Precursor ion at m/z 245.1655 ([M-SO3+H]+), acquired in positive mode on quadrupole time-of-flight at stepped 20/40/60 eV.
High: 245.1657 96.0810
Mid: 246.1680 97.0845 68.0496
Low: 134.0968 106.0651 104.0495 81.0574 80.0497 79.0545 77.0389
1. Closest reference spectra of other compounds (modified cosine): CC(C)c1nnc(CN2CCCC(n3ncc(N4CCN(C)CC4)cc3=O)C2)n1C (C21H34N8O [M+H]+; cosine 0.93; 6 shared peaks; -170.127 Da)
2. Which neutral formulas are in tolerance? C15H20N2O4S (+2.0 ppm), C12H18F6O3 (-3.0 ppm), C16H21FN2S2 (+6.2 ppm), C15H21ClN4S (-7.7 ppm), C12H24N2O4S2 (-8.4 ppm); 61 CHNOPSFCl formulas within 10 ppm
3. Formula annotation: C15H20N2O4S
4. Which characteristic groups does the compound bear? amide, sulfonamide, benzene ring, morpholine
5. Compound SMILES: Cc1ccc(S(=O)(=O)N2CCOCC2C2CC2)cc1C(N)=O
